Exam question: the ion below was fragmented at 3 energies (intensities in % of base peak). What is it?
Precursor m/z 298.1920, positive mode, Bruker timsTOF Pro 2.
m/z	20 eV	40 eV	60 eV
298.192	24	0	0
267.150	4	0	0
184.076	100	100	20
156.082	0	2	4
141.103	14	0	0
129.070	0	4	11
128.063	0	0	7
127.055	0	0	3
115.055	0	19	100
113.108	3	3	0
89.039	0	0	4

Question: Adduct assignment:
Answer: [M+H]+
Question: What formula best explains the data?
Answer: C18H23N3O
Question: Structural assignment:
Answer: c1cc(C(=O)N2CCCC(NC)C2)n(C)c1-c1ccccc1
